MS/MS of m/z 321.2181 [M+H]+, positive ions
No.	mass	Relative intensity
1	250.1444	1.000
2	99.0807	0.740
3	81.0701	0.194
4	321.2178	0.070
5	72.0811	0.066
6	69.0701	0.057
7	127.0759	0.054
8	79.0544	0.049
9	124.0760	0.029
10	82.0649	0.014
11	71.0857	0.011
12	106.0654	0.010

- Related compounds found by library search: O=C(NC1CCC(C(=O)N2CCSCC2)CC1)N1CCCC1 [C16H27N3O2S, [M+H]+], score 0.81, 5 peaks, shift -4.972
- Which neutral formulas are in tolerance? C15H29FN2O4 (-1.0 ppm), C18H28N2O3 (+2.6 ppm), C23H28O (-10.0 ppm); 15 CHNOPSFCl formulas within 10 ppm
- Which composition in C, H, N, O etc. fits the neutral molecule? C18H28N2O3
- What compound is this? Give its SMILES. Cc1ccc(C(CNC(=O)C2(C)CCOCC2)N2CCCC2)o1
- MS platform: Bruker timsTOF Pro 2
- Which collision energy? 20/40/60 eV combined
- CCS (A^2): 179.0
